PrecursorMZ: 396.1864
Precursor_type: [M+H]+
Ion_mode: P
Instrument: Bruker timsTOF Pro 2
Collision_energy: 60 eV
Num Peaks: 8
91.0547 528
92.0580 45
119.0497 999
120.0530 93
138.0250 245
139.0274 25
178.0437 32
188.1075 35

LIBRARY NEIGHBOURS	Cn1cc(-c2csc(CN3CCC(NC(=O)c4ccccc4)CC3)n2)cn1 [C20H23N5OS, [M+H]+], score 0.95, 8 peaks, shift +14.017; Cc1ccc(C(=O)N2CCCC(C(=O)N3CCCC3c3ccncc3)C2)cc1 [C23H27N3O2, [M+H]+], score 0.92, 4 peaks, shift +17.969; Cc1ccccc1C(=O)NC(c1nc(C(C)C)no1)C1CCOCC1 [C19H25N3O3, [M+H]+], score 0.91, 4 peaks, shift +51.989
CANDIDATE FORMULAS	C18H32ClFNO3P (-0.3 ppm), C21H25N5OS (+2.9 ppm), C18H21N9O2 (-6.8 ppm), C17H27F2NO7 (+9.0 ppm), C16H34N3O2PS2 (-9.8 ppm); 85 CHNOPSFCl formulas within 10 ppm
FORMULA	C21H25N5OS
PRECURSOR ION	C21H26N5OS+
GROUPS	amide, tertiary amine, benzene ring, piperidine, pyrazole, thiazole
SMILES	Cc1ccccc1C(=O)NC1CCN(Cc2nc(-c3cnn(C)c3)cs2)CC1
